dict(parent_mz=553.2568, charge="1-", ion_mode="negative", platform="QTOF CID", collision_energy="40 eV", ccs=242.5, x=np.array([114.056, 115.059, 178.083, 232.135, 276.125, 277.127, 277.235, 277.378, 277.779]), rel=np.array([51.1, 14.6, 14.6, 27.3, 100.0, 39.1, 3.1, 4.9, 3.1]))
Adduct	[2M-H]-
Formula	C15H19NO4
Smiles	c1(OC)cccc(CCC(=O)N2CCC(C(=O)O)C2)c1
